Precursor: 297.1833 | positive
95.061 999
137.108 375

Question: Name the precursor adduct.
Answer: [M+H]+
Question: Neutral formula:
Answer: C16H20N6
Question: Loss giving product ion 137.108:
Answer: C8H8N4
Question: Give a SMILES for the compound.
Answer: Cc1nn(C(C)C)cc1CNc1nncn1-c1ccccc1
Question: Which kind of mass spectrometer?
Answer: Bruker timsTOF Pro 2
Question: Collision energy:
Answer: 40 eV
